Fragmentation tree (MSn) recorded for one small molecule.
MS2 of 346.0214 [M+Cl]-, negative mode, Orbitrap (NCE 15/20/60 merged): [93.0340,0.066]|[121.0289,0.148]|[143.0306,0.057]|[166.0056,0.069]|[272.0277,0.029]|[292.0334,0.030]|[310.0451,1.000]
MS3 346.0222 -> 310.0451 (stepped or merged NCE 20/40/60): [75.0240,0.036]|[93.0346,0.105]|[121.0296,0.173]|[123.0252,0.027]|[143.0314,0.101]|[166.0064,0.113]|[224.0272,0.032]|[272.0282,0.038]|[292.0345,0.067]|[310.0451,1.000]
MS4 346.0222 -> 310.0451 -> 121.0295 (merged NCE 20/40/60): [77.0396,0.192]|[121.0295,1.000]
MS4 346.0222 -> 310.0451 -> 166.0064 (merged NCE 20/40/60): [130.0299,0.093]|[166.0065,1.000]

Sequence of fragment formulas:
C15H12Cl2F2NO2- -(ClH)-> C15H11ClF2NO2- -(C8H6ClF2N)-> C7H5O2-
C15H12Cl2F2NO2- -(ClH)-> C15H11ClF2NO2- -(C7H6F2O)-> C8H5ClNO-
Q: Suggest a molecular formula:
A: C15H12ClF2NO2
Q: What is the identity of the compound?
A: N-(5-chloro-2-methylphenyl)-4-(difluoromethoxy)benzamide
Q: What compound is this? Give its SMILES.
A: Cc1ccc(Cl)cc1NC(=O)c1ccc(OC(F)F)cc1
